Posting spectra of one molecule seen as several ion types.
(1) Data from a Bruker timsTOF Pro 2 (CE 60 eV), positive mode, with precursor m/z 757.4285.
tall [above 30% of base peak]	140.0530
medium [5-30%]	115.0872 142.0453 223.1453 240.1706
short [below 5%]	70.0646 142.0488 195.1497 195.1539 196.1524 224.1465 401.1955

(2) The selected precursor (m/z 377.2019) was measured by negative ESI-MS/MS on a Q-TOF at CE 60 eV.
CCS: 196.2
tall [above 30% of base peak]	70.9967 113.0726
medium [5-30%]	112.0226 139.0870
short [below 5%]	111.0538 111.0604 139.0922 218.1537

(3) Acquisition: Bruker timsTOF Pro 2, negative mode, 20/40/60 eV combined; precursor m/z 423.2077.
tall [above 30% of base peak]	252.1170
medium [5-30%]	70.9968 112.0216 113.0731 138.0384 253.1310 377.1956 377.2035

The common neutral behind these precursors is 378.2106 from 757.4285 as [2M+H]+, 378.2092 from 377.2019 as [M-H]-, 378.2095 from 423.2077 as [M+HCOO]-.
Assigned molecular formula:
C19H30N4O2S
What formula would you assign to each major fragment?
from the [M+HCOO]- precursor, 377.2035 C19H29N4O2S-, 252.1170 C12H18N3OS-, 138.0384 C7H8NS-, 113.0731 C5H9N2O-, 112.0216 C5H6NS-
Known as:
N1-cyclohexyl-N2-[1-(2,4-dimethyl-1,3-thiazol-5-yl)ethyl]pyrrolidine-1,2-dicarboxamide
SMILES:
C1(NC(=O)N2CCCC2C(=O)NC(C)c2sc(C)nc2C)CCCCC1
